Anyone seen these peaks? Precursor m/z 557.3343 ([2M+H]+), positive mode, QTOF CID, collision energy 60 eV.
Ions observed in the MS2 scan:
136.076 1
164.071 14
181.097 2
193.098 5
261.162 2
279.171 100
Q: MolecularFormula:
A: C15H22N2O3
Q: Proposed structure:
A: CC(C)c1cc(C(=O)N2CCC(O)C2(C)C)cc(O)n1
